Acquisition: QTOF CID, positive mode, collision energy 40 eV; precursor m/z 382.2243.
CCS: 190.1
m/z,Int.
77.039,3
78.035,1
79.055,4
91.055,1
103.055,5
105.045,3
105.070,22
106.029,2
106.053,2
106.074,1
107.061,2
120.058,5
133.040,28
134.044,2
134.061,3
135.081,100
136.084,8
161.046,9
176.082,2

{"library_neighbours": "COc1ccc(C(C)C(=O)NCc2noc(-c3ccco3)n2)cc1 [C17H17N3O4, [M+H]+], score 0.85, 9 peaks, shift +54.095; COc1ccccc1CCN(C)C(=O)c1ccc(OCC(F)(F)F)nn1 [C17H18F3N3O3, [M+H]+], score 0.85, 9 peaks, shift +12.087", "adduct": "[M+H]+", "formula": "C21H27N5O2", "precursor_ion": "C21H28N5O2+", "fragments": "161.046 C7H5N4O+, 135.081 C9H11O+, 105.070 C8H9+, 103.055 C8H7+, 79.055 C6H7+", "rdbe": "11", "smiles": "O(C)c1ccc(CCN(CC(C)(C)C)C(=O)c2cnc3c(c2)nnn3C)cc1"}
